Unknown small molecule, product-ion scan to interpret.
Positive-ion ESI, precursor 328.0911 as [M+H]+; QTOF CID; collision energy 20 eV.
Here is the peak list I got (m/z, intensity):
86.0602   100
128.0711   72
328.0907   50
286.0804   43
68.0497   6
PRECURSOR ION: C14H13F3N3O3+
FRAGMENTS: 286.0804 C12H11F3N3O2+, 128.0711 C6H10NO2+, 86.0602 C4H8NO+, 68.0497 C4H6N+
NEUTRAL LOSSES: C2H2O (ketene) to 286.0804
FORMULA: C14H12F3N3O3
RDBE: 9
GROUPS: amide; alcohol; benzene ring; pyrrolidine; aryl fluoride
SMILES: CC(=O)N1CC(O)CC1c1nc(-c2cc(F)c(F)c(F)c2)no1
